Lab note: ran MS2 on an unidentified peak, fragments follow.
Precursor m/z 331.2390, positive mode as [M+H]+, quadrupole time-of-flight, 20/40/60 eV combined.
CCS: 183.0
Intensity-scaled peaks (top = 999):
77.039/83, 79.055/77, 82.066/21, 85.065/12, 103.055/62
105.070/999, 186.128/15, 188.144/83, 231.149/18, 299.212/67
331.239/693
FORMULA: C20H30N2O2
SMILES: COC1(CC(=O)NC2CCN(Cc3ccccc3C)CC2)CCC1
